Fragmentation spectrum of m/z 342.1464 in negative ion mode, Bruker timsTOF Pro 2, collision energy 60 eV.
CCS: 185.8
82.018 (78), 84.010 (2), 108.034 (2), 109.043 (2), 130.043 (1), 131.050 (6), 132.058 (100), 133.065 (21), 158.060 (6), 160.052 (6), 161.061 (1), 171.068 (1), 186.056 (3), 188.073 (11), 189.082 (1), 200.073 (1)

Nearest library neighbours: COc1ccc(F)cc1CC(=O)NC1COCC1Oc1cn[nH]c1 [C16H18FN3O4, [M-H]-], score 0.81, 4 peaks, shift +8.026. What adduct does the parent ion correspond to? [M-H]-. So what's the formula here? C18H21N3O4. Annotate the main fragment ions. 188.073 C11H10NO2-; 186.056 C11H8NO2-; 160.052 C8H6N3O-; 158.060 C10H8NO-; 133.065 C9H9O-; 132.058 C7H6N3-; 131.050 C9H7O-; 82.018 C3H2N2O-. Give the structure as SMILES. COc1ccc(C(=O)NC2COCC2Oc2cn[nH]c2)cc1C1CC1.
